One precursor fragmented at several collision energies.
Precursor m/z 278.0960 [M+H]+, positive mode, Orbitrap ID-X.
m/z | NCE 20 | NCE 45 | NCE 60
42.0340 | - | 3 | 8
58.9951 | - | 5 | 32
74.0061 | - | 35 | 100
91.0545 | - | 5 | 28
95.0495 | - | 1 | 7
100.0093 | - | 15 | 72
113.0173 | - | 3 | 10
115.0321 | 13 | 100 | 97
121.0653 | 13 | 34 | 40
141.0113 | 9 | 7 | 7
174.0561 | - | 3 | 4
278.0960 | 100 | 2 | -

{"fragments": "121.0653 C8H9O+; 115.0321 C4H7N2S+; 113.0173 C4H5N2S+; 100.0093 C3H4N2S+; 91.0545 C7H7+", "formula": "C13H15N3O2S", "smiles": "CNc1ncc(C(=O)NCc2cccc(OC)c2)s1"}
